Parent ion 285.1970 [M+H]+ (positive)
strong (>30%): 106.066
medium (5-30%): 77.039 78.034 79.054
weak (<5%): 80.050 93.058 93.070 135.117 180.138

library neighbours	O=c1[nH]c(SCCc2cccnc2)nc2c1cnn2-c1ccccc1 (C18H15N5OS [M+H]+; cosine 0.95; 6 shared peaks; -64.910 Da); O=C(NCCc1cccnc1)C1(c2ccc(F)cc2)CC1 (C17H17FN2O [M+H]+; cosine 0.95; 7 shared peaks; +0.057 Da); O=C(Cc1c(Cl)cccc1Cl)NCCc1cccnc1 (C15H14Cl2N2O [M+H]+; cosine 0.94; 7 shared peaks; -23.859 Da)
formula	C18H24N2O
smiles	O=C(NCCc1cccnc1)C12CC3CC(CC(C3)C1)C2
instrument	Bruker timsTOF Pro 2
collision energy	60 eV
ccs	173.3
